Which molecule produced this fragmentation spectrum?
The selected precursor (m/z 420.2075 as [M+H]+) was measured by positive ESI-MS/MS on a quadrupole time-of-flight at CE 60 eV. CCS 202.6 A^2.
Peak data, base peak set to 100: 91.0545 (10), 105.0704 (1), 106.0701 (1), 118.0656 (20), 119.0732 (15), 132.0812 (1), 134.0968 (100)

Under [M+H]+, neutral M equals 420.2075 - 1.0073 = 419.2002 Da.
10 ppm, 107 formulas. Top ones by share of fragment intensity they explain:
C17H30FN5O4S -0.1 ppm, 100%
C20H29N5O3S +2.7 ppm, 100%
C18H31F2N5S2 +3.2 ppm, 100%
C18H26FN9S -3.3 ppm, 100%
Fragment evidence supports C20H29N5O3S and C18H31F2N5S2 equally; accepted formula C20H29N5O3S at +2.7 ppm with RDBE 9.
Main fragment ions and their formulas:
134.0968 C9H12N+, loss of C11H18N4O3S
119.0732 C8H9N+, loss of C12H21N4O3S
118.0656 C8H8N+, loss of C12H22N4O3S
91.0545 C7H7+, loss of C13H23N5O3S; benzyl/tropylium
Fragment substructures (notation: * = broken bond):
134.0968 *Cc1ccccc1N(C)C
119.0732 *c1ccccc1N(C)C
118.0656 *c1ccccc1N(C)C
91.0545 *Cc1ccccc1*
Verdict: Cc1cc(NC(=O)CN(C)Cc2ccccc2N(C)C)n(C2CCS(=O)(=O)C2)n1 (formula C20H29N5O3S).
